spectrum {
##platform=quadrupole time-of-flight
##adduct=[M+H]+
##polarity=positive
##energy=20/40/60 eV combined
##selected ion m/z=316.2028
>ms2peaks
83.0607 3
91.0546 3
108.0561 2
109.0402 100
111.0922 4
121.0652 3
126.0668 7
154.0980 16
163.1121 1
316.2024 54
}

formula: C18H25N3O2
smiles: CCn1nc(C)cc1C(=O)NC(C)(C)Cc1ccccc1OC
name: 1-ethyl-N-[1-(2-methoxyphenyl)-2-methylpropan-2-yl]-3-methyl-1H-pyrazole-5-carboxamide
